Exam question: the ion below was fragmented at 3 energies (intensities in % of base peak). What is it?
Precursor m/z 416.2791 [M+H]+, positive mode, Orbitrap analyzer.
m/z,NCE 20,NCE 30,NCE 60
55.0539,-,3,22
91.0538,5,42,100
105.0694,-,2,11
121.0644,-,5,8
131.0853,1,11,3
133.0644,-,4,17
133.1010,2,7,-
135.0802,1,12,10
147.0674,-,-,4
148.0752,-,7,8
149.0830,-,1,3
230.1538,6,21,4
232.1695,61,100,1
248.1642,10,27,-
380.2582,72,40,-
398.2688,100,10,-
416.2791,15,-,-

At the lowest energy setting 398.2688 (C25H36NO3+) is the base peak; at the highest, 91.0538 (C7H7+) is.
1. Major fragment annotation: 398.2688 C25H36NO3+; 380.2582 C25H34NO2+; 248.1642 C15H22NO2+; 232.1695 C15H22NO+; 230.1538 C15H20NO+; 135.0802 C9H11O+; 133.0644 C9H9O+; 131.0853 C10H11+
2. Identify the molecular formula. C25H37NO4
3. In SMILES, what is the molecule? OCc1cc(C(O)CNCCCCCCOCCCCc2ccccc2)ccc1O
4. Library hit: salmeterol
